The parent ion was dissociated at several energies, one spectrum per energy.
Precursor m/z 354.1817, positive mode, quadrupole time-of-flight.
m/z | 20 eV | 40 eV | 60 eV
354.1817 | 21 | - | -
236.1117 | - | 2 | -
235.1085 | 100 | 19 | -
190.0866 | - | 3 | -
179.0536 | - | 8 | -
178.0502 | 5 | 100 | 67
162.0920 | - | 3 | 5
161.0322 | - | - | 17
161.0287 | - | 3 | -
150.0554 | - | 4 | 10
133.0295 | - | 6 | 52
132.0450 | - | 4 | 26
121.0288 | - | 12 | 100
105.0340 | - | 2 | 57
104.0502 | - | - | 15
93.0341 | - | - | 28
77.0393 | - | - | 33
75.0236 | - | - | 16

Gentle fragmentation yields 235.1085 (C12H15N2O3+) as the main ion, while stronger fragmentation makes 121.0288 (C7H5O2+) the main ion.
adduct: [M+H]+
fragments: 235.1085 C12H15N2O3+, 178.0502 C9H8NO3+, 133.0295 C8H5O2+, 132.0450 C8H6NO+, 121.0288 C7H5O2+, 105.0340 C7H5O+, 104.0502 C7H6N+, 93.0341 C6H5O+
formula: C20H23N3O3
smiles: CC(CNC(=O)c1cccc(OCC(N)=O)c1)N1CCc2ccccc21
